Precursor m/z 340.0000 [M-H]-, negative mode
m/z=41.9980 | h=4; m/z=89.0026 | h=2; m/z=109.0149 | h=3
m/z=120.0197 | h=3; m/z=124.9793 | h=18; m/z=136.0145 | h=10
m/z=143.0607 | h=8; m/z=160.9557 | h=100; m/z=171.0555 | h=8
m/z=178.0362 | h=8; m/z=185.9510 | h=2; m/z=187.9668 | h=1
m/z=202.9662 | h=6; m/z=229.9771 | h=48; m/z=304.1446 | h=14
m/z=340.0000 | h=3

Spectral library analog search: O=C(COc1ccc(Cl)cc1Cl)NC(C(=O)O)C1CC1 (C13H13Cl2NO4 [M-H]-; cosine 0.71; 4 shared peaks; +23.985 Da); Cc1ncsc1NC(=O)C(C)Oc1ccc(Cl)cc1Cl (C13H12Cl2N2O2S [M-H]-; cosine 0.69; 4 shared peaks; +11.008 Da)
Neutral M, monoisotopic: 341.0082
Candidate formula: C12H9Cl2N5O3
RDBE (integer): 10
What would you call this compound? 4-{5-[1-(2,4-dichlorophenoxy)ethyl]-1,2,4-oxadiazol-3-yl}-1,2,5-oxadiazol-3-amine
Annotation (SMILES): CC(Oc1ccc(Cl)cc1Cl)c1nc(-c2nonc2N)no1
Instrument: Orbitrap ID-X
Which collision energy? merged NCE 15/20/60
